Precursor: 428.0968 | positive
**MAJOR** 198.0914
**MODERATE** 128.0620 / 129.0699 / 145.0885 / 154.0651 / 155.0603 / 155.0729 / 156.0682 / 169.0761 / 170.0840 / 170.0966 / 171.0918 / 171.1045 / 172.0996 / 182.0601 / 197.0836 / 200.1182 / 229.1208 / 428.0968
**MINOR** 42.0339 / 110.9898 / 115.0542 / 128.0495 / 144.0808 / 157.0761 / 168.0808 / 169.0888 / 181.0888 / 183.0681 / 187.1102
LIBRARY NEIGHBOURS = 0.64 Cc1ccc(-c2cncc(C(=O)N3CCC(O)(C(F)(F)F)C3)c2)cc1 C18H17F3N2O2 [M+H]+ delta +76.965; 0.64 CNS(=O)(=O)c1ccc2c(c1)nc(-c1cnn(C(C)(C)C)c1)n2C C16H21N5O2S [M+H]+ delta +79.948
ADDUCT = [M+H]+
NEUTRAL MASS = 427.0895
FORMULA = C21H22BrN3O2
FRAGMENTS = 171.0918 C11H11N2+, 170.0840 C11H10N2+, 169.0761 C11H9N2+, 156.0682 C10H8N2+, 128.0620 C10H8+
SMILES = Cc1cc(Br)cc(C)c1OCC(=O)NN=Cc1c(C)n(C)c2ccccc12
NAME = 2-(4-bromo-2,6-dimethylphenoxy)-N'-[(E)-(1,2-dimethyl-1H-indol-3-yl)methylidene]acetohydrazide
INSTRUMENT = Orbitrap ID-X, MSn scans merged into one pseudo-MS2
COLLISION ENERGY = merged NCE 20/30/40/60
